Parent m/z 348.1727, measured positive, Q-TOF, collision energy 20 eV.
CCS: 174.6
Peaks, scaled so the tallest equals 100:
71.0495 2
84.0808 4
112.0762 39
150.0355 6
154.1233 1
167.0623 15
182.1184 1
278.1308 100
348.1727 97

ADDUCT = [M+H]+
FORMULA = C18H22FN3O3
SMILES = CC(C)C(=O)N1CCC(c2nc(COc3ccc(F)cc3)no2)CC1
